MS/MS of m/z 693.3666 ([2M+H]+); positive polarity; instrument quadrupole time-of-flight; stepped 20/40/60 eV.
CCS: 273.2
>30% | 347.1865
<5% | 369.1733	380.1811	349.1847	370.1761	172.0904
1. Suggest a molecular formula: C21H22N4O
2. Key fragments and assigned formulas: 347.1865 C21H23N4O+
3. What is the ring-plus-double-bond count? 13
4. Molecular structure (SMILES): O=C(c1ncn(-c2ccccc2)n1)N1CCC(Cc2ccccc2)CC1
